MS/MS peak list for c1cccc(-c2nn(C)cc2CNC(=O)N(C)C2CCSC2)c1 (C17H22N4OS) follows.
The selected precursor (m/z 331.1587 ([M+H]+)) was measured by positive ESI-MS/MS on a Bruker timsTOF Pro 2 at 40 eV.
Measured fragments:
mz,intensity,formula
88.0220,5,C3H6NS+
118.0668,3,
124.0725,3,
130.0659,27,
130.0809,4,
144.0488,3,C6H10NOS+
144.0804,13,
144.0843,3,
155.0632,4,C7H11N2S+
159.0868,5,
159.0905,15,C10H11N2+
159.0945,23,
160.0930,9,
171.0928,100,C11H11N2+
214.0924,5,
214.0975,32,C12H12N3O+
214.1020,9,
216.1004,5,
248.1781,5,
